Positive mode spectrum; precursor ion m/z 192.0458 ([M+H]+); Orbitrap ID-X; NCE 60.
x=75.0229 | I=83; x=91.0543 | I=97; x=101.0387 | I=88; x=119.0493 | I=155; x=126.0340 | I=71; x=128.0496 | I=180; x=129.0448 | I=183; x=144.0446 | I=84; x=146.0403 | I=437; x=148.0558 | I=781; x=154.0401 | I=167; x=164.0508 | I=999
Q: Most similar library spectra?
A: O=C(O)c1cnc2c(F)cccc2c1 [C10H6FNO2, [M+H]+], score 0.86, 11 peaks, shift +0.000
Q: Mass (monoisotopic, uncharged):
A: 191.0383
Q: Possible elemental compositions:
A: C10H6FNO2 (+1.4 ppm), C5H9F4NS (-3.5 ppm), C7H7F2NO3 (-4.6 ppm)
Q: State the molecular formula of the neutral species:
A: C10H6FNO2
Q: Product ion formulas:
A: 164.0508 C9H7FNO+, 148.0558 C9H7FN+, 146.0403 C9H5FN+
Q: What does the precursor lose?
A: CO (carbon monoxide) to 164.0508, CO2 (carbon dioxide) to 148.0558, CH2O2 (formic acid (or H2O + CO)) to 146.0403
Q: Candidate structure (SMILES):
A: O=C(O)c1cnc2ccc(F)cc2c1
Q: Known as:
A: 6-Fluoroquinoline-3-carboxylic acid
